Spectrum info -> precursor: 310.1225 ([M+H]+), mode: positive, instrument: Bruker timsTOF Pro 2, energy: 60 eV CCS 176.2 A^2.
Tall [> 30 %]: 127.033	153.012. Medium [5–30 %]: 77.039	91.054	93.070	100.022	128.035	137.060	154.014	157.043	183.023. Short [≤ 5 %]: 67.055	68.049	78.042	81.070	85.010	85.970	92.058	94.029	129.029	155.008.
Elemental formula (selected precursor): C14H20N3O3S+
Composition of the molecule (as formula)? C14H19N3O3S
RDB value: 7
Groups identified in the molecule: alcohol; urea; thiazole
Q: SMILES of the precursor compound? O=C(Nc1nc2c(s1)COCC2)NC1CC(CO)C2CC12
